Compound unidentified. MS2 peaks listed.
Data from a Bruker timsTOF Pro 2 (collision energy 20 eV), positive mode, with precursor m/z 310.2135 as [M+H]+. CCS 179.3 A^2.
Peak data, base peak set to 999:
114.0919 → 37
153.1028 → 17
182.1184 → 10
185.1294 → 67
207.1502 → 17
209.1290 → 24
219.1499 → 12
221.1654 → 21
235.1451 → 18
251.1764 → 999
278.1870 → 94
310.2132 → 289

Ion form [M+H]+; neutral M computed as 310.2135 - 1.0073 = 309.2062.
The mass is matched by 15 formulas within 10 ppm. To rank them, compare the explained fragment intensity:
C16H27N3O3 +3.2 ppm, 100%
C10H28N7O2P +6.5 ppm, 92%
C9H24FN9O2 +8.2 ppm, 88%
C9H27N9OS +1.0 ppm, 86%
C11H28ClN7O +5.9 ppm, 84%
Scoring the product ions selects C16H27N3O3 (mass error +3.2 ppm, RDBE 5).
With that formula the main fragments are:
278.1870 C15H24N3O2+, loss of methanol (CH4O)
251.1764 C14H23N2O2+, loss of C2H5NO
185.1294 C9H17N2O2+, loss of C7H11NO
114.0919 C6H12NO+, loss of C10H16N2O2
For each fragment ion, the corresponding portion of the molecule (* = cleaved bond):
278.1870 *CC1(C(=O)NC)CCCN1Cc1cc(C(C)(C)C)on1
251.1764 *C1(COC)CCCN1Cc1cc(C(C)(C)C)on1
185.1294 *CN1CCCC1(COC)C(=O)NC
114.0919 *N1CCCC1(*)COC
The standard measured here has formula C16H27N3O3 and structure c1(CN2CCCC2(COC)C(=O)NC)cc(C(C)(C)C)on1.
